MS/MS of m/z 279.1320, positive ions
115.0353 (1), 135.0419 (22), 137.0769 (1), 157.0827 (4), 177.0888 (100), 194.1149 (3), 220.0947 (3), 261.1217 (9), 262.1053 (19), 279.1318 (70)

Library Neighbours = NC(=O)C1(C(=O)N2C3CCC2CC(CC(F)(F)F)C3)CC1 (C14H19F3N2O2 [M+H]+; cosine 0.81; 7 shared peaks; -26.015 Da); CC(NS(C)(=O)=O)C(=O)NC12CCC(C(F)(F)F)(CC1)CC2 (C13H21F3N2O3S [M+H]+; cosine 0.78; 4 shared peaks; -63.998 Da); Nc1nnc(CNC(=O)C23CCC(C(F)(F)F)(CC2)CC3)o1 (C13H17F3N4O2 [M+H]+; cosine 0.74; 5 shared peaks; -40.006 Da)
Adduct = [M+H]+
Neutral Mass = 278.1242
Formula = C12H17F3N2O2
Neutral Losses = H3N (ammonia) to 262.1053
Groups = amide; trifluoromethyl
Smiles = NC(=O)CC(=O)NC12CCC(C(F)(F)F)(CC1)CC2
Instrument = Bruker timsTOF Pro 2
Collision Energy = 20 eV
Ccs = 163.1
